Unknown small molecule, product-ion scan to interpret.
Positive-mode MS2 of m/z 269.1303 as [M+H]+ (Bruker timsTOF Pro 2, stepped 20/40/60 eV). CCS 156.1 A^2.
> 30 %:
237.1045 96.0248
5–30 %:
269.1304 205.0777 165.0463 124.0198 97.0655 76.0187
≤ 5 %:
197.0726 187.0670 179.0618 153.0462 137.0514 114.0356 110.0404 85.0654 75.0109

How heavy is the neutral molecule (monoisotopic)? 268.1223
Can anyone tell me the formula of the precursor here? C13H18FN2O3+
Formula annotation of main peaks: 237.1045 C12H14FN2O2+; 205.0777 C11H10FN2O+; 165.0463 C8H6FN2O+; 124.0198 C6H3FNO+; 96.0248 C5H3FN+
Give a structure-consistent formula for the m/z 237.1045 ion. C12H14FN2O2+
Losses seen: CH4O (methanol) to 237.1045
Neutral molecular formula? C13H17FN2O3
Q: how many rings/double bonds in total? 6
Q: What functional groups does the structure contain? amide; methoxy; pyridine; pyrrolidine; aryl fluoride
2D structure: COCC1CC(OC)CN1C(=O)c1ccc(F)cn1
